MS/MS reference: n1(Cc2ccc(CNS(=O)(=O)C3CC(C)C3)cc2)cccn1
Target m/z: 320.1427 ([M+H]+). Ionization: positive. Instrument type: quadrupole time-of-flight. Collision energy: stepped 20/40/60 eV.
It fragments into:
[91.055 100] "C7H7+";[118.066 99] "C8H8N+";[134.061 5];[252.106 54] "C13H18NO2S+";[320.143 15] "C16H22N3O2S+"
